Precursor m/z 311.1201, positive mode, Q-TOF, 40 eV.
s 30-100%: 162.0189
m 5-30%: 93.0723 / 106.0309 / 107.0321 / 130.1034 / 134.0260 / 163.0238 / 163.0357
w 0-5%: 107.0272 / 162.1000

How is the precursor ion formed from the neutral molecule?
[M+H]+
Assigned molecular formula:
C15H16F2N2O3
Which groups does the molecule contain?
amide, benzene ring
Proposed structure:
O=C(NCC1CCC(F)(F)CC1)c1cccc2oc(=O)[nH]c12
